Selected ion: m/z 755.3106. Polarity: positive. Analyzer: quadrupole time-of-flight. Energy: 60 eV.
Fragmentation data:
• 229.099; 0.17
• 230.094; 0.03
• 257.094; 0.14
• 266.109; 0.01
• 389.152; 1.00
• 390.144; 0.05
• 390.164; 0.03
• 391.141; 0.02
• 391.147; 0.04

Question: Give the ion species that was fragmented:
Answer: [2M+Na]+
Question: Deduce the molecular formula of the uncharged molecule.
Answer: C18H26N2O4S
Question: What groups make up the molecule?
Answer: amide; alcohol; sulfonamide; benzene ring; piperidine
Question: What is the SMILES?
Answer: CCN(C1CCN(C(=O)C2(O)Cc3ccccc3C2)CC1)S(C)(=O)=O
